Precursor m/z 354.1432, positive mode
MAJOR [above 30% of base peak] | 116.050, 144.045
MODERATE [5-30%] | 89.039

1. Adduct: [M+H]+
2. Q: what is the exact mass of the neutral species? 353.1351
3. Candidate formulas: C17H18F3N3O2 (+2.3 ppm), C19H25ClFNS (-6.0 ppm), C12H19N9O2S (-6.6 ppm), C13H25Cl2N5O2 (-7.4 ppm), C17H24NO5P (-9.3 ppm); 68 CHNOPSFCl formulas within 10 ppm
4. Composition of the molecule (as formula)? C17H18F3N3O2
5. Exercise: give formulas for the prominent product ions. 144.045 C9H6NO+, 116.050 C8H6N+
6. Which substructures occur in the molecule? amide, benzene ring, indole, piperidine, trifluoromethyl
7. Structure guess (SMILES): O=C(C)N1CC(NC(=O)c2ccc3[nH]ccc3c2)CCC1C(F)(F)F
8. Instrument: Bruker timsTOF Pro 2
9. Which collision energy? 60 eV
10. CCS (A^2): 177.9
